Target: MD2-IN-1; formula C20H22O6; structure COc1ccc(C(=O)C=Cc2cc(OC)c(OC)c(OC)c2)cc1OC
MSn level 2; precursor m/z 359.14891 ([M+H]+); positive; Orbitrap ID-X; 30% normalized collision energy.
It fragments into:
m/z,I(rel)
151.07535,9
165.05467,20
190.06255,11
191.03409,3
191.07027,21
193.08601,10
206.05760,6
221.08096,100
317.13818,3
359.14862,4
